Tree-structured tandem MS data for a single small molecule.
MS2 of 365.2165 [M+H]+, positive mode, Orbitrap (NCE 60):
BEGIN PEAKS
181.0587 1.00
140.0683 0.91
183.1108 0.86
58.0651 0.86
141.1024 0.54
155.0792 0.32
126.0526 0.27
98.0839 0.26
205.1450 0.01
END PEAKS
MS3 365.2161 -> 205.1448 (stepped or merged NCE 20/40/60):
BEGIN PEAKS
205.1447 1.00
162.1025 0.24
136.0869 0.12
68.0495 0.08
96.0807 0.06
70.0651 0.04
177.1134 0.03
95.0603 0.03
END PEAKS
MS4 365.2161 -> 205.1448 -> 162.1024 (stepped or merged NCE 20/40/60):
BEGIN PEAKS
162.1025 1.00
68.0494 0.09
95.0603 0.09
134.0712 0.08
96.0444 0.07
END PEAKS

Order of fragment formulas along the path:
C16H28F3N4O2+ -(C5H11F3O2)-> C11H17N4+ -(C2H5N)-> C9H12N3+
{"formula": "C16H27F3N4O2", "smiles": "CC(=O)N1CCC(CNC(=O)N2CCCN(CC(F)(F)F)CC2)CC1"}
